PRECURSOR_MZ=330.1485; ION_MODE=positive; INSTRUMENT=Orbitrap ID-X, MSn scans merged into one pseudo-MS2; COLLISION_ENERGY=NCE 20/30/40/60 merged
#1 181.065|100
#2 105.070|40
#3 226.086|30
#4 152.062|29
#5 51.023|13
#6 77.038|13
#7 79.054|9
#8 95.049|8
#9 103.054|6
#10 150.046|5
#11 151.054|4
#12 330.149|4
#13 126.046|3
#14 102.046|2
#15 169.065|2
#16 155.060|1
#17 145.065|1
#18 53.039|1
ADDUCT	[M+H]+
CANDIDATE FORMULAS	C22H19NO2 (-1.1 ppm), C17H19F4NO (+2.9 ppm), C15H16FN7O (+3.6 ppm); 24 CHNOPSFCl formulas within 5 ppm
FORMULA	C22H19NO2
FRAGMENTS	226.086 C14H12NO2+, 181.065 C13H9O+, 152.062 C12H8+, 105.070 C8H9+, 77.038 C6H5+
RDBE	14
GROUPS	amide, benzene ring
SMILES	CC(NC(=O)C1c2ccccc2Oc2ccccc21)c1ccccc1
